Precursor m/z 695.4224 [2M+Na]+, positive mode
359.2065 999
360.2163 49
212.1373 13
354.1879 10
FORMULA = C17H28N4O3
SMILES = COCCC1(CNC(=O)NC2(c3noc(C)n3)CCCC2)CCC1
INSTRUMENT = Bruker timsTOF Pro 2
COLLISION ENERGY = 40 eV
CCS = 263.5
